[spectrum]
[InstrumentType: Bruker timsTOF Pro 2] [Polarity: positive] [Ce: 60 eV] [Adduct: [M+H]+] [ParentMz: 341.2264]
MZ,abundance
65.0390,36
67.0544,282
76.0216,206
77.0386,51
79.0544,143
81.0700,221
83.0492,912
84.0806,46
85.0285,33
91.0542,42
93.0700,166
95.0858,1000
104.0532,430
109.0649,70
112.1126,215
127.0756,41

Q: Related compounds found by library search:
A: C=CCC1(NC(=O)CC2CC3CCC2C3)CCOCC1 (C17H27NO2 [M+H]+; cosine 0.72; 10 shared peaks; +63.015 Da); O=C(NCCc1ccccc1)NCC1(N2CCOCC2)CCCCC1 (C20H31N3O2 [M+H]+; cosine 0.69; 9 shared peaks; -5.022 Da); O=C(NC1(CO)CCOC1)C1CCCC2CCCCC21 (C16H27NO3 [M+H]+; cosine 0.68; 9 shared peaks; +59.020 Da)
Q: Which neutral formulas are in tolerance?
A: C18H32N2O2S (+2.0 ppm), C17H34ClFO3 (+3.2 ppm), C19H33O3P (+7.0 ppm), C13H30F2N6S (-8.7 ppm); 27 CHNOPSFCl formulas within 10 ppm
Q: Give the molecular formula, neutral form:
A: C18H32N2O2S
Q: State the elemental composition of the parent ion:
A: C18H33N2O2S+
Q: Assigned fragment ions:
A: 104.0532 C4H10NS+; 95.0858 C7H11+; 83.0492 C5H7O+
Q: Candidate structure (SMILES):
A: O=C(CCC1CCOC1)NCC1(N2CCSCC2)CCCCC1
